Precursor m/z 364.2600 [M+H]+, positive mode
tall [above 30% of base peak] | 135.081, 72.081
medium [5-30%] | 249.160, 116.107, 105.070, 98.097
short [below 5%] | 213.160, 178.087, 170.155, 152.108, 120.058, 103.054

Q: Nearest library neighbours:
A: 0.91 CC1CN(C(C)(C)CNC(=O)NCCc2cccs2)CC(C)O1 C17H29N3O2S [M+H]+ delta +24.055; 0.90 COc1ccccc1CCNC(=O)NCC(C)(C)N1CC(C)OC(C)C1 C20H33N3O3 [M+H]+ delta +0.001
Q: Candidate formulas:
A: C20H33N3O3 (+1.5 ppm), C17H37N3O3S (-7.8 ppm), C18H32F3N3O (+8.2 ppm); 17 CHNOPSFCl formulas within 10 ppm
Q: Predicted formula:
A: C20H33N3O3
Q: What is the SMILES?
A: COc1ccc(CCNC(=O)NCC(C)(C)N2CC(C)OC(C)C2)cc1
Q: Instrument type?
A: Bruker timsTOF Pro 2
Q: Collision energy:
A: 40 eV
Q: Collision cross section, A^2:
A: 185.8
